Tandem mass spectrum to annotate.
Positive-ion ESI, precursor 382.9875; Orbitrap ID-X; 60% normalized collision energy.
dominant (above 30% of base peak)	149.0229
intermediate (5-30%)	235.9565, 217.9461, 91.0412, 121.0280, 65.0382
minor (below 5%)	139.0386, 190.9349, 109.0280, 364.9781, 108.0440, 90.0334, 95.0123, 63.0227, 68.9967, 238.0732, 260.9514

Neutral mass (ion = [M+H]+): 382.9875 - 1.0073 = 381.9802 Da.
Elemental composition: C14H11IN2O3, -3.2 ppm, RDBE 10.
Reading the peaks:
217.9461 C6H5IN+, loss of C8H7NO3
149.0229 C8H5O3+, loss of C6H7IN2
121.0280 C7H5O2+, loss of C7H7IN2O
91.0412 C6H5N+, loss of C8H7INO3
65.0382 C5H5+, loss of C9H7IN2O3
So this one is N-(5-iodo-6-methylpyridin-2-yl)-1,3-benzodioxole-5-carboxamide, C14H11IN2O3, with SMILES Cc1nc(NC(=O)c2ccc3c(c2)OCO3)ccc1I.
